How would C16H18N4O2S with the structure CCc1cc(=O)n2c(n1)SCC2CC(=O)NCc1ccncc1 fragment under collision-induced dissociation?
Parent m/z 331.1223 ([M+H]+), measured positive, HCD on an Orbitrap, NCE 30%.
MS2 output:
above 30% of base peak: 223.053 175.087
5-30%: 195.058 92.049 331.122
